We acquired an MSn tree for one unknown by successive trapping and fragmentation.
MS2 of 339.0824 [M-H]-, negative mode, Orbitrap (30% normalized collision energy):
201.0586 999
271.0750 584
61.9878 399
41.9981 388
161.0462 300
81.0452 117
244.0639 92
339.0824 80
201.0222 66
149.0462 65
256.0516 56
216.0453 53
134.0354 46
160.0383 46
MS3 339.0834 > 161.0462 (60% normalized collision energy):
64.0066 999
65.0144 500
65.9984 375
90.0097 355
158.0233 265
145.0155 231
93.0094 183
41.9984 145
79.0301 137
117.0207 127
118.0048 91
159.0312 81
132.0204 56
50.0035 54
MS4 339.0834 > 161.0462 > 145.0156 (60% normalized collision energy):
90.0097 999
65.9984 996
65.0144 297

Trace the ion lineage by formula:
C15H14ClF2N4O- -(C8H9ClF2)-> C7H5N4O- -(CH4)-> C6HN4O-
1. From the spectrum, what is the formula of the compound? C15H15ClF2N4O
2. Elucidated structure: Cn1ncc(NC(=O)N2CC(c3ccc(Cl)cc3)C2)c1C(F)F
